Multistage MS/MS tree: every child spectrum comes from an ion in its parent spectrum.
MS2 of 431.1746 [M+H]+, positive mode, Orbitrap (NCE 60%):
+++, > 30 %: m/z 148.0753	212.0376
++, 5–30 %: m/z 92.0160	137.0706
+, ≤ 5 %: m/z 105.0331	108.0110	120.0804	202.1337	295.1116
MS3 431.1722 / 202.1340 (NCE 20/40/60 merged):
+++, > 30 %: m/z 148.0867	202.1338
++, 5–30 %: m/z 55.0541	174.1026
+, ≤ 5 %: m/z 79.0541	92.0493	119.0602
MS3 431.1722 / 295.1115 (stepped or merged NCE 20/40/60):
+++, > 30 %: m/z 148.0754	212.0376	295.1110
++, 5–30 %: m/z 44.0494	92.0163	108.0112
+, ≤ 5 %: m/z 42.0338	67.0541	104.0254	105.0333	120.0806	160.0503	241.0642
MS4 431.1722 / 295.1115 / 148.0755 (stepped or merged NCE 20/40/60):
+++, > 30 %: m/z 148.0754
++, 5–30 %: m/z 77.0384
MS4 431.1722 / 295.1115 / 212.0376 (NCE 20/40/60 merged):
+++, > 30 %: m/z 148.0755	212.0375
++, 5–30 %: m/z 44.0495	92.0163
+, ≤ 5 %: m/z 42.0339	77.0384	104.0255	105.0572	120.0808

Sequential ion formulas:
C21H27N4O4S+, minus C9H11NO4S gives C12H16N3+
C21H27N4O4S+, minus C7H8N2O gives C14H19N2O3S+, minus C5H9NO2S gives C9H10NO+
C21H27N4O4S+, minus C7H8N2O gives C14H19N2O3S+, minus C5H9N gives C9H10NO3S+
{"formula": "C21H26N4O4S", "smiles": "CN(C)S(=O)(=O)c1ccc(C(=O)N2CCC(n3nc(C4CC4)ccc3=O)CC2)cc1"}
